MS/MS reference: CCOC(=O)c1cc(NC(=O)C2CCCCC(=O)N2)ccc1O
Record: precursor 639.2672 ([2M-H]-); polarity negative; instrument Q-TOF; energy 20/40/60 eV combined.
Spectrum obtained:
m/z 138.058 intensité 0.04 C7H8NO2-
m/z 245.094 intensité 0.19 C13H13N2O3-
m/z 273.088 intensité 0.68 C14H13N2O4-
m/z 319.130 intensité 1.00 C16H19N2O5-
CCS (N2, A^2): 245.2
